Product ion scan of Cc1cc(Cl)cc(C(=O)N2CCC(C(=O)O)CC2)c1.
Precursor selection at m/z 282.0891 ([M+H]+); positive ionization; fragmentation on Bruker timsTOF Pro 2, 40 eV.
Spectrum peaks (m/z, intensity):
153.0116 (999), 125.0162 (896), 89.0392 (66), 98.9999 (23)
